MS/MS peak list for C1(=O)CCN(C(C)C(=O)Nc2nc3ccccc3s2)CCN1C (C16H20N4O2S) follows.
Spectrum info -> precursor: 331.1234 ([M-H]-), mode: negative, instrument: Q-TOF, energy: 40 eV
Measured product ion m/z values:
m/z 148.010 : 0.14 | 149.018 : 1.00 | 220.055 : 0.02 | 246.071 : 0.07 | 289.112 : 0.04 | 331.123 : 0.07
